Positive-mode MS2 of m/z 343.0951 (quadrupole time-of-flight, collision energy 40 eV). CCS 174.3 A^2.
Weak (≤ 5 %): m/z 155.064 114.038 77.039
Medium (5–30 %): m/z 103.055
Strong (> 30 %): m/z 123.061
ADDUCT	[M+H]+
FORMULA	C15H19FN2O2S2
SMILES	Cc1ccc(CS(=O)(=O)N(C)CCc2ncc(C)s2)c(F)c1
